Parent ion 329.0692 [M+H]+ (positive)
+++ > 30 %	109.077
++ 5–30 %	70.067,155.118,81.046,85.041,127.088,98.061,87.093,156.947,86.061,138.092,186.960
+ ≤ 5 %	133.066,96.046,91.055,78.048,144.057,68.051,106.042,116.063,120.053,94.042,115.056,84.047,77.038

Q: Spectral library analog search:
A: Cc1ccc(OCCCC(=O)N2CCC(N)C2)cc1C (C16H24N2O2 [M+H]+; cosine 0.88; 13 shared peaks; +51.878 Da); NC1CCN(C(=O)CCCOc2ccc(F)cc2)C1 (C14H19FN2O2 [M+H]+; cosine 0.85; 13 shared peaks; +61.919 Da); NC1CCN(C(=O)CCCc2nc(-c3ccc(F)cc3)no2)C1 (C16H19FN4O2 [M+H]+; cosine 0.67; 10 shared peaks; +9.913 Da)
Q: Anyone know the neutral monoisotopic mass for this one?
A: 328.0630
Q: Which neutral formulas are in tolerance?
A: C9H15Cl2FN6O2 (+0.5 ppm), C8H15F3O10 (+0.6 ppm), C15H15ClF2N2S (+2.0 ppm), C15H12N4O3S (-3.3 ppm), C11H13F4N2O3P (+5.9 ppm); 94 CHNOPSFCl formulas within 10 ppm
Q: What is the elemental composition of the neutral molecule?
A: C15H12N4O3S
Q: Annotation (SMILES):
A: COC(=O)c1ccc(C(=O)Nc2nnc(-c3cccs3)[nH]2)cc1
Q: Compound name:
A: methyl 4-{[5-(thiophen-2-yl)-4H-1,2,4-triazol-3-yl]carbamoyl}benzoate
Q: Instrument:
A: Bruker timsTOF Pro 2
Q: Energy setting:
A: 60 eV
Q: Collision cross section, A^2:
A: 172.8
